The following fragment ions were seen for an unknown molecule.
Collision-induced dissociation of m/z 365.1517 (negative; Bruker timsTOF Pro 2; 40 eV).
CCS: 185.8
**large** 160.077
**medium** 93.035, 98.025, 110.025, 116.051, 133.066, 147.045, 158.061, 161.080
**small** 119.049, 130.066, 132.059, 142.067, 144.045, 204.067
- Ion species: [M-H]-
- Monoisotopic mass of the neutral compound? 366.1580
- Which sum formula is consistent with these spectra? C21H22N2O4
- How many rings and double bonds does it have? 12
- Report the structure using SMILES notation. c1(O)ccccc1CCC(=O)NC(Cc1c[nH]c2ccccc12)C(=O)OC
